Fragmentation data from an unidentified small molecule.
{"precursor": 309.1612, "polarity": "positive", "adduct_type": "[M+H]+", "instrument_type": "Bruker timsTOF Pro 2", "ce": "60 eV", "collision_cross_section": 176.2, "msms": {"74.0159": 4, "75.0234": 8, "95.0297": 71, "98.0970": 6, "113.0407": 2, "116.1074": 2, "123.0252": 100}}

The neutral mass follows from [M+H]+ as 309.1612 - 1.0073 = 308.1539 Da.
Mass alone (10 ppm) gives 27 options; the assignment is C16H21FN2O3, error +1.0 ppm, RDBE 7.
With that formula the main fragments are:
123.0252 C7H4FO+, loss of C9H18N2O2
98.0970 C6H12N+, loss of C10H10FNO3
95.0297 C6H4F+, loss of C10H18N2O3
75.0234 C6H3+, loss of C10H19FN2O3
Putative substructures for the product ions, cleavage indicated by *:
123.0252 *C(=O)c1ccc(F)cc1
95.0297 *c1ccc(F)cc1
75.0234 *c1ccc(*)cc1
It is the C16H21FN2O3 compound drawn as CC1CN(C(=O)CCNC(=O)c2ccc(F)cc2)CC(C)O1.
